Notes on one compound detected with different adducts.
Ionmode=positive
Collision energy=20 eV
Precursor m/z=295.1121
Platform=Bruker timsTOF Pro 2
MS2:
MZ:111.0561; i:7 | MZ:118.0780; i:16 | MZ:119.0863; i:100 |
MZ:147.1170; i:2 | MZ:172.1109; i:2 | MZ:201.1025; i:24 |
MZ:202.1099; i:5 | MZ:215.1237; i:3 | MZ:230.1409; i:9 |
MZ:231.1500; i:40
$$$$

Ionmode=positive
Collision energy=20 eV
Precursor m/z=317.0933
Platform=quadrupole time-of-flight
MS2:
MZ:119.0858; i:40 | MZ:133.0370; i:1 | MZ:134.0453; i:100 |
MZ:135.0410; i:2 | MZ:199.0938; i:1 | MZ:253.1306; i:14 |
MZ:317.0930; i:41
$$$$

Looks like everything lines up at 294.1048 from 295.1121 as [M+H]+; 294.1041 from 317.0933 as [M+Na]+ neutral.
FORMULA: C14H18N2O3S
FRAGMENTS: from the [M+Na]+ precursor, 134.0453 C5H7N2NaO+; 119.0858 C9H11+
SMILES: Cc1ccc(C)c(CS(=O)(=O)C(C)c2nnc(C)o2)c1
